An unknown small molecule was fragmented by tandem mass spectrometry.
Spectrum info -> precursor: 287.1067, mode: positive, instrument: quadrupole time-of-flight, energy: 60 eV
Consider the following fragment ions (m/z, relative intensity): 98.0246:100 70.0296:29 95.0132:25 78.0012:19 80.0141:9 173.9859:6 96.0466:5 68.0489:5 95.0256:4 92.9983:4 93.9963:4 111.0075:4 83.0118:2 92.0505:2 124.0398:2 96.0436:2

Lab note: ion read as [M+H]+, so M = 287.1067 - 1.0073 = 286.0994 Da.
Taking C12H18N2O4S from the 40 candidates at 10 ppm (+2.4 ppm error, RDBE 5).
My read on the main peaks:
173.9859 C5H4NO4S+, loss of C7H15N
95.0132 C5H3O2+, loss of C7H16N2O2S
80.0141 C4H2NO+, loss of C8H17NO3S
78.0012 CH4NOS+, loss of C11H15NO3
68.0489 C4H6N+, loss of C8H13NO4S
So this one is N-[(1-methylcyclobutyl)methyl]-5-(methylsulfamoyl)furan-2-carboxamide, C12H18N2O4S, with SMILES CNS(=O)(=O)c1ccc(C(=O)NCC2(C)CCC2)o1.
Some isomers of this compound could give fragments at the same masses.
